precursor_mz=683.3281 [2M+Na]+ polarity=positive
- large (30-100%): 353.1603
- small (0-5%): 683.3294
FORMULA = C17H22N4O3
INSTRUMENT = Bruker timsTOF Pro 2
COLLISION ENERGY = 20 eV
CCS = 261.4
